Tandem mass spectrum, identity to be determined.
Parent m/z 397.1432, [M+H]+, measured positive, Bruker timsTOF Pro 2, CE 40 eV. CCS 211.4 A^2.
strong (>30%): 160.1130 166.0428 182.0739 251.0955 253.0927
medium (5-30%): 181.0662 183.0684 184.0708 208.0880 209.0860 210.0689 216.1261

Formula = C21H21ClN4O2
Smiles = CCc1ccc(N2CCN(C(=O)C(=O)Nc3ccc(C#N)cc3)CC2)cc1Cl
